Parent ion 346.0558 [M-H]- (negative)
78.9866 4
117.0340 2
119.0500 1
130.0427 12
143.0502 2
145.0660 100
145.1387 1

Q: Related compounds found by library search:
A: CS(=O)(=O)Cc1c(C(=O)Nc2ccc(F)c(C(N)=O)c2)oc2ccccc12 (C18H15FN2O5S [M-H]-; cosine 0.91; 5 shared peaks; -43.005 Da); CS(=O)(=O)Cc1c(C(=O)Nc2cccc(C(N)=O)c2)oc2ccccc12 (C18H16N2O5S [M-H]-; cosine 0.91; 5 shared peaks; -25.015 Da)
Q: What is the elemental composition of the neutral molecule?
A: C17H14FNO4S
Q: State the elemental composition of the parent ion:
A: C17H13FNO4S-
Q: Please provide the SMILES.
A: CS(=O)(=O)Cc1c(C(=O)Nc2cccc(F)c2)oc2ccccc12
Q: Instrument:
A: Bruker timsTOF Pro 2
Q: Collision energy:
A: 40 eV
Q: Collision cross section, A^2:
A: 177.3
